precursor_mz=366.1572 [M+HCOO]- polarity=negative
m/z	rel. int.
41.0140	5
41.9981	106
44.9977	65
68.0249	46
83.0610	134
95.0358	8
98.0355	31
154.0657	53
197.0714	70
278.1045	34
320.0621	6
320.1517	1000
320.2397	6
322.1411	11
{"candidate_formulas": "C18H19N5O (+0.1 ppm), C14H24FNO6 (+0.7 ppm), C10H21ClFN9 (-0.8 ppm), C15H25F2NO2S (+5.0 ppm); 13 CHNOPSFCl formulas within 5 ppm", "formula": "C18H19N5O", "precursor_ion": "C19H20N5O3-", "neutral_losses": "CH2O2 (formic acid from the adduct) to 320.1517", "smiles": "CC(C)n1ncnc1CNC(=O)c1cncc(-c2ccccc2)c1", "name": "5-phenyl-N-{[1-(propan-2-yl)-1H-1,2,4-triazol-5-yl]methyl}pyridine-3-carboxamide", "instrument": "Orbitrap ID-X", "collision_energy": "merged NCE 15/20/60"}
